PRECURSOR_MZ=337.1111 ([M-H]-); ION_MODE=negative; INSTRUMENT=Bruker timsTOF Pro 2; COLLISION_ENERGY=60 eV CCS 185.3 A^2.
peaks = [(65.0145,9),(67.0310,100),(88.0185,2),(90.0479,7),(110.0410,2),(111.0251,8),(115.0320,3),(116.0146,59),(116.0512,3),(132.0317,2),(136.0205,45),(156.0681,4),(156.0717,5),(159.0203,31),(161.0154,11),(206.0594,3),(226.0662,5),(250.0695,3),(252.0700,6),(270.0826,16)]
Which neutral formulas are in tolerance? C19H19N2O2P (-0.1 ppm), C18H15FN4O2 (+1.4 ppm), C9H22F3N4O2PS (+9.0 ppm); 72 CHNOPSFCl formulas within 10 ppm. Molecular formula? C18H15FN4O2. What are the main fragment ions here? 270.0826 C15H11FN2O2-; 161.0154 C8H2FN2O-; 159.0203 C8H3N2O2-; 136.0205 C7H3FNO-; 116.0146 C7H2NO-. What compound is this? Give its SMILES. NC(=O)c1ccc(NC(=O)c2ccc(Cn3cccn3)cc2)cc1F.
